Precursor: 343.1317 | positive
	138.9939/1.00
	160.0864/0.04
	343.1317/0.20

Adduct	[M+H]+
Neutral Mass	342.1247
Formula	C18H19ClN4O
Fragments	160.0864 C9H10N3+; 138.9939 C7H4ClO+
Smiles	Cc1ccc(N2CC3CN(C(=O)c4ccccc4Cl)CC3C2)nn1
Instrument	Orbitrap ID-X
Collision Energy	45% (normalized)
